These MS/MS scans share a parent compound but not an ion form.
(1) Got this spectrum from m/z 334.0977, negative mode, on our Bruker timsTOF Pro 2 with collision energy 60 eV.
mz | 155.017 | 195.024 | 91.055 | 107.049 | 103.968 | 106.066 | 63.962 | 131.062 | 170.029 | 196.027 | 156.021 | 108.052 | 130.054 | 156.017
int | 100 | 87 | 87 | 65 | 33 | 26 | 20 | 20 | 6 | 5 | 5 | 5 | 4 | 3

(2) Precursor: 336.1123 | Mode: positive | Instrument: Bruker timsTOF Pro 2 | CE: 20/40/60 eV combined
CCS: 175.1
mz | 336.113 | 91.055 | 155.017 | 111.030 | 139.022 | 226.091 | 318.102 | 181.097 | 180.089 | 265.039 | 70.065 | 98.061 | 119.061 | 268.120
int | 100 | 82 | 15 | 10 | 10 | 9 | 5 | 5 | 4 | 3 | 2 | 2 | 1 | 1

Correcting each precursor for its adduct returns 335.1050 from 334.0977 as [M-H]-, 335.1050 from 336.1123 as [M+H]+.
Suggest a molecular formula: C14H17N5O3S. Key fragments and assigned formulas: from the [M+H]+ precursor, 318.102 C14H16N5O2S+, 155.017 C7H7O2S+, 139.022 C7H7OS+, 111.030 C3H3N4O+, 91.055 C7H7+. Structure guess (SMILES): Cc1cccc(S(=O)(=O)Nc2[nH]nnc2C(=O)N2CCCC2)c1.
